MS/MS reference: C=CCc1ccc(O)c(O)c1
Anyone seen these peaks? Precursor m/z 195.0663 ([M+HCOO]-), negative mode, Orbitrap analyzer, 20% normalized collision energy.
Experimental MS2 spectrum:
HIGH: 73.0291	121.0293	195.0658 | MID: 41.0029	151.0764 | LOW: 177.0552
